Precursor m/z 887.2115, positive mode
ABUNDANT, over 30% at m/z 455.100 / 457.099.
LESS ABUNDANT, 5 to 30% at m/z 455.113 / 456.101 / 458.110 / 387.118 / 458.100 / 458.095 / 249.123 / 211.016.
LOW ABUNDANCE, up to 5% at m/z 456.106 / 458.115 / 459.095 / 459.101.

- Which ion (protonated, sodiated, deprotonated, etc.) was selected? [2M+Na]+
- Neutral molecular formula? C21H22Cl2N4O2
- MS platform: Bruker timsTOF Pro 2
- CE: stepped 20/40/60 eV
- CCS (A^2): 281.9
